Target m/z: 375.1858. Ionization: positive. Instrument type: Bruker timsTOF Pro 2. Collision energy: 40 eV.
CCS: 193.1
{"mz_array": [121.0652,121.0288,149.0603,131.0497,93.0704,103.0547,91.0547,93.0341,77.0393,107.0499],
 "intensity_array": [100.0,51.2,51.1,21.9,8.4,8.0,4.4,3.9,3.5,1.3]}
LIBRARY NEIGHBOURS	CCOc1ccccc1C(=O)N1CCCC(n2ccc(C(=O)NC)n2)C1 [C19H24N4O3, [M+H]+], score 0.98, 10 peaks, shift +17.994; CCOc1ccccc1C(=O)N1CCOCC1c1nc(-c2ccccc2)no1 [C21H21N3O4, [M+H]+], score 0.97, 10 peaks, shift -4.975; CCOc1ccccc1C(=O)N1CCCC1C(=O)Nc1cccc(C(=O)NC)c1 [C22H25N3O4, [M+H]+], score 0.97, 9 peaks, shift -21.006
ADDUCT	[M+H]+
FORMULA	C19H26N4O2S
FRAGMENTS	149.0603 C9H9O2+, 131.0497 C9H7O+, 121.0652 C8H9O+, 121.0288 C7H5O2+, 93.0704 C7H9+
DIAGNOSTIC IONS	77.0393 = phenyl
SMILES	CCOc1ccccc1C(=O)N1CCN(c2nnc(C(C)(C)C)s2)CC1
